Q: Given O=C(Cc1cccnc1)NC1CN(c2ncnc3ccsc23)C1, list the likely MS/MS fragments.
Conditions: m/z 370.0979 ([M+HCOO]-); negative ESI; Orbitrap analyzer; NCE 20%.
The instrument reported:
[41.9980,3][CNO-]  [44.9976,5]  [92.0499,44][C6H6N-]  [231.0339,2][C10H7N4OS-]  [324.0924,100][C16H14N5OS-]
